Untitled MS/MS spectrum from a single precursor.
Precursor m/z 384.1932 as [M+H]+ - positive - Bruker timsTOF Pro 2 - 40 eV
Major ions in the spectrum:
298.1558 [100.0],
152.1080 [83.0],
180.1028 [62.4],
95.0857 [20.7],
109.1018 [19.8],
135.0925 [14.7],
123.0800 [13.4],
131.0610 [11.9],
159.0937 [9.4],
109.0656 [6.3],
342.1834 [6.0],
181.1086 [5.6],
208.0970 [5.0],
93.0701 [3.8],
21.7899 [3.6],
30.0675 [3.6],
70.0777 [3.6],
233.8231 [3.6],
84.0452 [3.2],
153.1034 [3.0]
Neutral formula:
C21H25N3O4
Give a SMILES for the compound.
CC1CC(=O)Nc2ccccc2N1C(=O)CN1C(=O)CC2(CCCCC2)C1=O
